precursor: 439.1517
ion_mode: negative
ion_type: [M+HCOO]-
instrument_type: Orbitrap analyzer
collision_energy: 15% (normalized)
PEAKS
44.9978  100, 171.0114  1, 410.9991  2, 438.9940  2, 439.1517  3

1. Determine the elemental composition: C21H27ClO5
2. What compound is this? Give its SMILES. CC(C)(c1ccc(OCC(O)CO)cc1)c1ccc(OCC(O)CCl)cc1
